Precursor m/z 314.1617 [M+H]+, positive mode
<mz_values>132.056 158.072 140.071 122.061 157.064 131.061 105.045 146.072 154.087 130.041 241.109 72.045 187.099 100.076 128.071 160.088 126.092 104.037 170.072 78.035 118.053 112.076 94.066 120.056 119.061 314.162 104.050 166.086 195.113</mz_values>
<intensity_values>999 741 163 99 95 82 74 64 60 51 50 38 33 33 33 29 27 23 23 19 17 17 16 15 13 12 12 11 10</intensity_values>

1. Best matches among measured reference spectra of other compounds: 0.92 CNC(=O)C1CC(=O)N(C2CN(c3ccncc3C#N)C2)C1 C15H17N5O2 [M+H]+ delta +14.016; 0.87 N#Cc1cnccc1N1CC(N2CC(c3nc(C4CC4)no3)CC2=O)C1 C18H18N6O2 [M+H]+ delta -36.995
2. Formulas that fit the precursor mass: C16H19N5O2 (+1.8 ppm), C15H24ClN3O2 (-4.1 ppm), C11H19F4N5O (+5.9 ppm); 28 CHNOPSFCl formulas within 10 ppm
3. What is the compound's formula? C16H19N5O2
4. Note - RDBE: 10
5. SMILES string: CN(C)C(=O)C1CC(=O)N(C2CN(c3ccncc3C#N)C2)C1
6. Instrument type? Bruker timsTOF Pro 2
7. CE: 40 eV
8. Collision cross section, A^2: 178.4
